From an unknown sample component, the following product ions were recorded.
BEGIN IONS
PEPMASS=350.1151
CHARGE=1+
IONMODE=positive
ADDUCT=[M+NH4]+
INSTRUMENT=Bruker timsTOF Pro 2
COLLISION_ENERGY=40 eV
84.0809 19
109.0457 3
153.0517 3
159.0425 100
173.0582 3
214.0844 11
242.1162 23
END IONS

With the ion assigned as [M+NH4]+, the free molecule has mass 350.1151 - 18.0338 = 332.0813.
10 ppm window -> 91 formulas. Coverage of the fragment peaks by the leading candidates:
C22H11F3 0.0 ppm, 100%
C16H13FN2O5 +1.3 ppm, 100%
C14H15F3N2O2S +1.9 ppm, 100%
C19H12F4O -3.5 ppm, 100%
In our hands C14H15F3N2O2S and C22H11F3 covered the product ions equally; we went with C14H15F3N2O2S (+1.9 ppm, RDBE 7).
Here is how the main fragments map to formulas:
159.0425 C8H6F3+, loss of C6H13N3O2S
84.0809 C5H10N+, loss of C9H9F3N2O2S
Explained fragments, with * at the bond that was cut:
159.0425 *Cc1ccccc1C(F)(F)F
84.0809 *N(C)C1(*)CCC1
This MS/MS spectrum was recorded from CN(C1(C#N)CCC1)S(=O)(=O)Cc1ccccc1C(F)(F)F, which has the formula C14H15F3N2O2S.
